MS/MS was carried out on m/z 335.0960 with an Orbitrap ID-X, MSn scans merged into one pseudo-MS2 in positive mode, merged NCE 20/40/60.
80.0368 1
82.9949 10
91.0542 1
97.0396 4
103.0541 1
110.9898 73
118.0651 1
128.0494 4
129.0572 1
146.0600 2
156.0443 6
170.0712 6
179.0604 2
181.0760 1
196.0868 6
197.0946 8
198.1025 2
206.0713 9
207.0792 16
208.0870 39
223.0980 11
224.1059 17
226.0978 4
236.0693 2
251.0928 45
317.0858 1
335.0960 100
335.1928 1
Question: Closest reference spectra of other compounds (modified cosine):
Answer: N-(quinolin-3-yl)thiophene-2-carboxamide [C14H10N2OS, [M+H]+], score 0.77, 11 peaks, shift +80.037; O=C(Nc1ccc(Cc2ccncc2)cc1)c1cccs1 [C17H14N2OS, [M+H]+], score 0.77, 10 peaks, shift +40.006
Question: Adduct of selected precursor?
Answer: [M+H]+
Question: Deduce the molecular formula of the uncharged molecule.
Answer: C18H14N4OS
Question: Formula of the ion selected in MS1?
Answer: C18H15N4OS+
Question: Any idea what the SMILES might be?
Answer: Cc1c(-c2cccc(NC(=O)c3cccs3)c2)nc2ncccn12
